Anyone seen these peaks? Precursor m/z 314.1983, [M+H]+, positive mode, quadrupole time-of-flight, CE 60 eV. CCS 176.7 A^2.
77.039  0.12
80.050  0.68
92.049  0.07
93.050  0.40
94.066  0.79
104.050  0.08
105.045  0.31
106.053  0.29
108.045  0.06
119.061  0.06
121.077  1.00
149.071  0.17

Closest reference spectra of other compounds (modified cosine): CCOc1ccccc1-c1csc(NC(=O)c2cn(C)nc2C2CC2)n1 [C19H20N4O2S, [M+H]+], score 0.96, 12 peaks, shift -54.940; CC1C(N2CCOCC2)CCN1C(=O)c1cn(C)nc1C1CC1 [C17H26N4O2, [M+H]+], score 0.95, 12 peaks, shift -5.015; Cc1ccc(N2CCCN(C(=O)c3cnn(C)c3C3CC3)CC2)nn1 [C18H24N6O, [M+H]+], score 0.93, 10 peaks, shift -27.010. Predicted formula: C17H23N5O. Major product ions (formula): 121.077 C7H9N2+; 94.066 C6H8N+; 80.050 C5H6N+. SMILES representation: c1(CC2CCN(C(=O)c3cn(C)nc3C3CC3)CC2)ncc[nH]1.
